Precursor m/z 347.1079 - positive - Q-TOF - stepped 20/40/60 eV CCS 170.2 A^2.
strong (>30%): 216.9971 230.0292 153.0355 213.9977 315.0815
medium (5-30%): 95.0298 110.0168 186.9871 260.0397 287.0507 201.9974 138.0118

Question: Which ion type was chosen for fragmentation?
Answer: [M+H]+
Question: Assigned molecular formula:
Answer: C14H19FN2O5S
Question: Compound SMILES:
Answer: CCNC(=O)CN(CC)S(=O)(=O)c1cc(F)ccc1C(=O)OC
